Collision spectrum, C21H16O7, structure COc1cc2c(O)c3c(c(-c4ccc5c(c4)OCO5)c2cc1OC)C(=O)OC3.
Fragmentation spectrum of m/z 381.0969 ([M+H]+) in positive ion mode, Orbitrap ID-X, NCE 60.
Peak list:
mz: [277.086,234.067,305.081,262.062,249.091,263.070,233.060,291.065,206.072,235.075,333.076,248.083]
abundance: [1.00,0.49,0.47,0.31,0.29,0.25,0.21,0.21,0.18,0.16,0.15,0.13]
ion: ["C18H13O3+",null,"C19H13O4+","C17H10O3+","C17H13O2+","C17H11O3+",null,"C18H11O4+",null,null,"C20H13O5+","C17H12O2+"]
